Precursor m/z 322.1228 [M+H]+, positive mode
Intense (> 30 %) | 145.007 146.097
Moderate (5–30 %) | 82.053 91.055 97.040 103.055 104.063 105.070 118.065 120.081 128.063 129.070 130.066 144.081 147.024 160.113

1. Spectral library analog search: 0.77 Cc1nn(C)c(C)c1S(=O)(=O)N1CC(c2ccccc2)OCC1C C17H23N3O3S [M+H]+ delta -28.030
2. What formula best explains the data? C15H19N3O3S
3. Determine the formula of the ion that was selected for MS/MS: C15H20N3O3S+
4. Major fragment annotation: 146.097 C10H12N+; 145.007 C4H5N2O2S+; 129.070 C10H9+
5. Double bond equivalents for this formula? 8
6. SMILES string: CC1COC(c2ccccc2)CN1S(=O)(=O)c1cnn(C)c1
7. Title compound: 5-methyl-4-[(1-methyl-1H-pyrazol-4-yl)sulfonyl]-2-phenylmorpholine
8. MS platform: Bruker timsTOF Pro 2
9. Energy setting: 40 eV
10. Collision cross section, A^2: 166.7
